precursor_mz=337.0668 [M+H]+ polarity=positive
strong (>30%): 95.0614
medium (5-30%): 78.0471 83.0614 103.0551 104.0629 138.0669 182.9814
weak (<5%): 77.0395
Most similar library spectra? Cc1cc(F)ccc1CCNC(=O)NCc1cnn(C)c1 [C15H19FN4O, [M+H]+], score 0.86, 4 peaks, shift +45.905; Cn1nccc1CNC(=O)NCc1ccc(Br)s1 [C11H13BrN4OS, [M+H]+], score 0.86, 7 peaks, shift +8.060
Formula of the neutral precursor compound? C14H17BrN4O
Major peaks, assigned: 182.9814 C8H8Br+, 138.0669 C6H8N3O+, 104.0629 C8H8+, 103.0551 C8H7+, 95.0614 C5H7N2+, 83.0614 C4H7N2+
2D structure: Cc1cccc(CNC(=O)NCc2ccnn2C)c1Br
Which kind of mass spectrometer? Bruker timsTOF Pro 2
CE: 60 eV
CCS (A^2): 172.6
